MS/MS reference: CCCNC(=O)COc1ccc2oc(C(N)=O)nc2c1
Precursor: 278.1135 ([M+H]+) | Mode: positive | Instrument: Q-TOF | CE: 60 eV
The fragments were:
72.0815; 18% (C4H10N+)
77.0396; 6% (C6H5+)
79.0184; 5%
79.0431; 4% (C5H5N+)
81.0344; 38% (C5H5O+)
90.0344; 4% (C6H4N+)
92.0507; 4% (C6H6N+)
100.0763; 6% (C5H10NO+)
106.0293; 27% (C6H4NO+)
107.0368; 18% (C6H5NO+)
108.0450; 9% (C6H6NO+)
109.0291; 84%
134.0242; 13% (C7H4NO2+)
135.0318; 5% (C7H5NO2+)
136.0398; 100% (C7H6NO2+)
148.0402; 9% (C8H6NO2+)
Collision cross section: 169.9
